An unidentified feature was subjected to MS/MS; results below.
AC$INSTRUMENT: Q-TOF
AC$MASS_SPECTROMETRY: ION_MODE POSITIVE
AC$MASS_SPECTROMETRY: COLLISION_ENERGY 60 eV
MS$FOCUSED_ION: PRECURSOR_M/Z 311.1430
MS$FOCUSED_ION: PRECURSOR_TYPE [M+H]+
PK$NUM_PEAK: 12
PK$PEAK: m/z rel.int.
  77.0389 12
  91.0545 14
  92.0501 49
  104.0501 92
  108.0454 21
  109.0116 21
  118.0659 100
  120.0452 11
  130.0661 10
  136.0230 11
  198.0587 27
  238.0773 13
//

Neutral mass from [M+H]+: 311.1430 - 1.0073 = 310.1357 Da.
Of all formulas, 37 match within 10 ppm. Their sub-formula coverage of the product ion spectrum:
C13H16F2N6O +1.2 ppm, 92%
C15H22N2O3S +2.0 ppm, 97%
C15H19FN2O4 +9.2 ppm, 92%
Peak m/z 109.0116 is consistent with C6H5S+, a subformula of C15H22N2O3S but not of C13H16F2N6O.
Formula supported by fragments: C15H22N2O3S, +2.0 ppm, RDBE 6.
What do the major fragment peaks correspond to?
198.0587 C9H12NO2S+, loss of C6H11NO
118.0659 C8H8N+, loss of C7H15NO3S
109.0116 C6H5S+, loss of C9H18N2O3
108.0454 C6H6NO+, loss of C9H17NO2S
104.0501 C7H6N+, loss of C8H17NO3S
92.0501 C6H6N+, loss of C9H17NO3S
91.0545 C7H7+, loss of C8H16N2O3S
Everything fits 1-(2-methanesulfonylphenyl)-4-(oxolan-3-yl)piperazine, C15H22N2O3S, SMILES CS(=O)(=O)c1ccccc1N1CCN(C2CCOC2)CC1.
